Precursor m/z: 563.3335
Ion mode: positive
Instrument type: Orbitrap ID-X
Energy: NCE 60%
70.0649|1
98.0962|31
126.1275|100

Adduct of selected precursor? [M+H]+. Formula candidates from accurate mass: C31H42N6O4 (-0.9 ppm), C22H49F2N6O4PS (+3.7 ppm), C28H55Cl2F2O2P (-4.0 ppm); 123 CHNOPSFCl formulas within 5 ppm. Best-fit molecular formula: C31H42N6O4. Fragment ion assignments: 126.1275 C8H16N+, 98.0962 C6H12N+. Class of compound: Diazinanes / Piperazines. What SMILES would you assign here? C1CN(c2ncnc3cc(OCCCN4CCCCC4)c(OC)cc23)CCN1C(=O)Nc1ccc(OC(C)C)cc1. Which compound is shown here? Tandutinib.
